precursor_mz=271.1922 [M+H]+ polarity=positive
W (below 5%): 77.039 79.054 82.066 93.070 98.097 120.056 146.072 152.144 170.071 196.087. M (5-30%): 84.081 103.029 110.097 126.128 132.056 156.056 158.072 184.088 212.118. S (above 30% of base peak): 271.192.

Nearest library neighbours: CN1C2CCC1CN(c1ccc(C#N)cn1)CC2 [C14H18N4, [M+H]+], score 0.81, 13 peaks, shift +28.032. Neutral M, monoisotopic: 270.1844. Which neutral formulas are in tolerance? C16H22N4 (+1.8 ppm), C13H23FN4O (-2.5 ppm), C10H24F2N4O2 (-6.7 ppm), C15H26O4 (+6.7 ppm); 5 CHNOPSFCl formulas within 10 ppm. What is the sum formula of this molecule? C16H22N4. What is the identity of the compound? 6-[9-(propan-2-yl)-3,9-diazabicyclo[4.2.1]nonan-3-yl]pyridine-3-carbonitrile. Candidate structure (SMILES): CC(C)N1C2CCC1CN(c1ccc(C#N)cn1)CC2. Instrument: Bruker timsTOF Pro 2. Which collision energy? 20/40/60 eV combined. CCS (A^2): 164.1.
